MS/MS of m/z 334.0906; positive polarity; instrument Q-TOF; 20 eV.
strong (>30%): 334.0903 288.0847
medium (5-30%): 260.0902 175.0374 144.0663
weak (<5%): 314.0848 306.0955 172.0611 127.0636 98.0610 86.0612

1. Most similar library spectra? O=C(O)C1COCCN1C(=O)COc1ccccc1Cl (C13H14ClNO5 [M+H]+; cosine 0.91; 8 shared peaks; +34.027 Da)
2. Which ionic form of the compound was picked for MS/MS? [M+H]+
3. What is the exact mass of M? 333.0824
4. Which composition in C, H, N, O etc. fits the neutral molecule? C14H14F3NO5
5. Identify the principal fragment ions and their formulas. 288.0847 C13H13F3NO3+; 260.0902 C12H13F3NO2+; 175.0374 C8H6F3O+
6. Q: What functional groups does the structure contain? carboxylic acid; amide; benzene ring; morpholine; trifluoromethyl
7. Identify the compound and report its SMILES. c1cc(C(F)(F)F)ccc1OCC(=O)N1CCOC(C(=O)O)C1
